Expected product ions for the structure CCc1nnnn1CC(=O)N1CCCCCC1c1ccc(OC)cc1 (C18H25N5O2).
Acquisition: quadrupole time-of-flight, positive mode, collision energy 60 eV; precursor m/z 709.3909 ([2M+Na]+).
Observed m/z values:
(254.1162 m/z, 18);(283.1425 m/z, 7);(338.1846 m/z, 100)
Ion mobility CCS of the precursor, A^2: 268.1
